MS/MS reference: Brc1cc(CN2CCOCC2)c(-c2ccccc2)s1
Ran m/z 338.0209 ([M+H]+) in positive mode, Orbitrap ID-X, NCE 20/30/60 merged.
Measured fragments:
[171.026,16] C11H7S+
[172.034,100] C11H8S+
[250.952,80] C11H8BrS+
[338.021,6] C15H17BrNOS+
